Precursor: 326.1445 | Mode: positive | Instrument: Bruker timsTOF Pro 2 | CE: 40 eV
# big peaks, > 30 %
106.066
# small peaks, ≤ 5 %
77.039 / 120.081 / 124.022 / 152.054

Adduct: [M+H]+
Formula: C17H19N5S
Smiles: Cc1ccc(-n2nnnc2SCCCc2ccncc2)cc1C
